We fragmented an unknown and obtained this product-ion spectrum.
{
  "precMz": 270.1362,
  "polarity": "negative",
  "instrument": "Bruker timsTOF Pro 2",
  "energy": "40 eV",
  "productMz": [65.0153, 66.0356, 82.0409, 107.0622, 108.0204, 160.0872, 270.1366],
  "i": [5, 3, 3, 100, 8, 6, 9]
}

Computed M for [M-H]-: 270.1362 + 1.0073 = 271.1435
For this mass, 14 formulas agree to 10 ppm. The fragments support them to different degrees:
C14H17N5O +0.6 ppm, 100%
C11H18FN5O2 -3.6 ppm, 100%
C12H22N3O2P -5.5 ppm, 100%
Tied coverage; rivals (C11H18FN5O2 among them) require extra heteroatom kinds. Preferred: C14H17N5O, +0.6 ppm, RDBE 9.
Breaking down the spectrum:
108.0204 C4H2N3O-, loss of C10H14N2
107.0622 C6H7N2-, loss of C8H9N3O
65.0153 C3HN2-, loss of C11H15N3O
Substructure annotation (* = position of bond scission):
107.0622 *c1cc(C2CC2)[nH]n1
Annotated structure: 5-cyclopropyl-N-[1-(cyclopropylmethyl)-1H-pyrazol-5-yl]-1H-pyrazole-3-carboxamide (C14H17N5O), O=C(Nc1ccnn1CC1CC1)c1cc(C2CC2)[nH]n1
Isomeric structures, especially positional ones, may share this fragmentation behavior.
